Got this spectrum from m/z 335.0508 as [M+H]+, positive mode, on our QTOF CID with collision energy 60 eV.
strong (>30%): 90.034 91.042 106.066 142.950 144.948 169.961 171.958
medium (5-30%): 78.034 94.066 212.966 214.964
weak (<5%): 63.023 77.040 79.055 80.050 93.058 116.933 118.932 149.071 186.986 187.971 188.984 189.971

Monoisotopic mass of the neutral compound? 334.0429
Identify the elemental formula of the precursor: C14H16BrN4O+
Major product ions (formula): 169.961 C6H5BrN+, 106.066 C7H8N+, 91.042 C6H5N+
Write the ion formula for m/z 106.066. C7H8N+
The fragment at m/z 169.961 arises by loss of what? C8H11N3O
What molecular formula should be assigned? C14H15BrN4O
What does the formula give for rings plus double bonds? 9
What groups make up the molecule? urea, pyridine, aryl bromide
Propose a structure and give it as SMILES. Cc1nc(NC(=O)NCCc2ccccn2)ccc1Br
